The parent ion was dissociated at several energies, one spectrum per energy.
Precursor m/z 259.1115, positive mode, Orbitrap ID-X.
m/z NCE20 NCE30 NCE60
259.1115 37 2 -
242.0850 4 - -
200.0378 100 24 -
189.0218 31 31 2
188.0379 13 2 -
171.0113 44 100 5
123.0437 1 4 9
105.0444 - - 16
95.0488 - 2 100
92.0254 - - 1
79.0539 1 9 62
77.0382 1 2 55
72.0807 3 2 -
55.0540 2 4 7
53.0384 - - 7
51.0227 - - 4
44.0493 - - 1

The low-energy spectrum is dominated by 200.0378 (C8H10NO3S+), the high-energy spectrum by 95.0488 (C6H7O+).
1. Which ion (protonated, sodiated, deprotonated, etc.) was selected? [M+H]+
2. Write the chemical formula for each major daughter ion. 200.0378 C8H10NO3S+; 188.0379 C7H10NO3S+; 171.0113 C7H7O3S+; 95.0488 C6H7O+; 79.0539 C6H7+; 77.0382 C6H5+
3. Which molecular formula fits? C11H18N2O3S
4. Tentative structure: c1(S(=O)(=O)NCCC(C)N)ccccc1OC
